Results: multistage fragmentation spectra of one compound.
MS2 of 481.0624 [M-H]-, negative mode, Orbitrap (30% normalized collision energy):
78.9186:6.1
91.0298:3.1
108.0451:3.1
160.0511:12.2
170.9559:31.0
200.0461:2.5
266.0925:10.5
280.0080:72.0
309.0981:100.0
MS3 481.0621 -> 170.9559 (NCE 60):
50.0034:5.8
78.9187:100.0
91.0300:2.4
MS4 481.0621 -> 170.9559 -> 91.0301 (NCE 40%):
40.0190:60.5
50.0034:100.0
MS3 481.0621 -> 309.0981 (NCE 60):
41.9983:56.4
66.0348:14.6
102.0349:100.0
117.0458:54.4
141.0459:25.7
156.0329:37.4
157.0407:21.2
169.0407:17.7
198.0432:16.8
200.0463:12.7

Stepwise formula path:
C21H18BrN6O3- -(C16H14N4O3)-> C5H4BrN2- -(BrH)-> C5H3N2-
C21H18BrN6O3- -(C5H5BrN2)-> C16H13N4O3-
1. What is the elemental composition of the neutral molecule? C21H19BrN6O3
2. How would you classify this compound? Carboxylic acids and derivatives / Amino acids, peptides, and analogues
3. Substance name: Complement factor D-IN-1
4. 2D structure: NC(=O)c1nn(CC(=O)N2C(C(=O)Nc3cccc(Br)n3)CC3CC32)c2ccccc12
